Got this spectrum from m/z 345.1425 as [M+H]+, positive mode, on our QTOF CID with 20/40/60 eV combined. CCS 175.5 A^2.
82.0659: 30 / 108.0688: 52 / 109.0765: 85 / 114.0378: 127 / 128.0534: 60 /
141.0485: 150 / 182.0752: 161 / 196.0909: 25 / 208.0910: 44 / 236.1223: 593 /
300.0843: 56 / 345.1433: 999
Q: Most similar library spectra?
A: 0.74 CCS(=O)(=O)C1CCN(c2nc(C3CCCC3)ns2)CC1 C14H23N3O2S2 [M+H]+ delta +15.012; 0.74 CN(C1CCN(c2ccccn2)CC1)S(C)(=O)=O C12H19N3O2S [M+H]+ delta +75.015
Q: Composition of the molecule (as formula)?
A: C14H24N4O2S2
Q: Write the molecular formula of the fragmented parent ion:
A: C14H25N4O2S2+
Q: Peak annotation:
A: 300.0843 C12H18N3O2S2+, 236.1223 C12H18N3S+, 208.0910 C10H14N3S+, 182.0752 C8H12N3S+, 141.0485 C6H9N2S+, 128.0534 C6H10NS+, 114.0378 C5H8NS+, 82.0659 C5H8N+
Q: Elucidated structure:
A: CN(C)S(=O)(=O)C1CCCN(c2nc(C3CCCC3)ns2)C1
